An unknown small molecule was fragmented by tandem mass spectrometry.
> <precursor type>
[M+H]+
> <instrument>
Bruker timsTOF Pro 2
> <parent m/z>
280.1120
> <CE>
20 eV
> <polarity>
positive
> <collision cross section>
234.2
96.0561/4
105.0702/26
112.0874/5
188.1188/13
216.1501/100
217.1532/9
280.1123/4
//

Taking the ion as [M+H]+, the neutral mass is 280.1120 - 1.0073 = 279.1047 Da.
Formula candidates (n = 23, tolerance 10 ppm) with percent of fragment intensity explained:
C10H18FN3O3S -2.0 ppm, 94%
C13H17N3O2S +2.1 ppm, 94%
C11H22NO3PS -3.9 ppm, 94%
C12H22ClNO2S -4.5 ppm, 77%
Coverage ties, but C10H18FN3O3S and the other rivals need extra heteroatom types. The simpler C13H17N3O2S is right (+2.1 ppm; RDBE 7).
Consistent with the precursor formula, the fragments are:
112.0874 C5H10N3+, loss of C8H8O2S
105.0702 C8H9+, loss of C5H9N3O2S
96.0561 C4H6N3+, loss of C9H12O2S
Structure: CCn1c(C)nnc1S(=O)(=O)Cc1ccc(C)cc1 (C13H17N3O2S).
